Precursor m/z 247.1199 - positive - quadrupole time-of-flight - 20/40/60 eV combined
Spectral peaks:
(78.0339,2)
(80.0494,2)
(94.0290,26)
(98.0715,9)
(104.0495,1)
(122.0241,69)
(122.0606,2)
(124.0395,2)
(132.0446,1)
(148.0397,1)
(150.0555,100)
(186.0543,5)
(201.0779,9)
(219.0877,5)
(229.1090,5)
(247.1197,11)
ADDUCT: [M+H]+
FORMULA: C12H14N4O2
SMILES: CCOc1ncccc1C(=O)Nc1ccn(C)n1
NAME: 2-ethoxy-N-(1-methyl-1H-pyrazol-3-yl)pyridine-3-carboxamide
